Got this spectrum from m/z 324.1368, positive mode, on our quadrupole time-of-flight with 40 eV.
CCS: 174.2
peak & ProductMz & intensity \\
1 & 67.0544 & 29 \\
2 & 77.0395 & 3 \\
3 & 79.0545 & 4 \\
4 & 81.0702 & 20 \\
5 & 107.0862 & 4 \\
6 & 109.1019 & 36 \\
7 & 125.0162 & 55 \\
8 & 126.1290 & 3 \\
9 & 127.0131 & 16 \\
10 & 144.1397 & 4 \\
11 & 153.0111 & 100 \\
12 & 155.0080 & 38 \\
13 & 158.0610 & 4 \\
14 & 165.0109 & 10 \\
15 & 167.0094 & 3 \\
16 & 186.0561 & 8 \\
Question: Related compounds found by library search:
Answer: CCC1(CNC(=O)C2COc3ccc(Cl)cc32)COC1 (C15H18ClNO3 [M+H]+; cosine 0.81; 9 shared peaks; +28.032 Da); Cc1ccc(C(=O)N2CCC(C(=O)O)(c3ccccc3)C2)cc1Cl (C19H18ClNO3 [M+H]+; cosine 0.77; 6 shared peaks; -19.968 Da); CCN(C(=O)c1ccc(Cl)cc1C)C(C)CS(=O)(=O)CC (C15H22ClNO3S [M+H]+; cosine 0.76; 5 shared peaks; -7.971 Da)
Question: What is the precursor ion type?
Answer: [M+H]+
Question: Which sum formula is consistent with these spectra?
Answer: C17H22ClNO3
Question: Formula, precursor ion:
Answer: C17H23ClNO3+
Question: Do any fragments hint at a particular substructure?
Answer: 125.0162 = chlorobenzyl
Question: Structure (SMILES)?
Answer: C1Oc2ccc(Cl)cc2C1C(=O)NCCC1CCOC(C)C1
Question: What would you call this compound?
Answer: 5-chloro-N-[2-(2-methyloxan-4-yl)ethyl]-2,3-dihydro-1-benzofuran-3-carboxamide
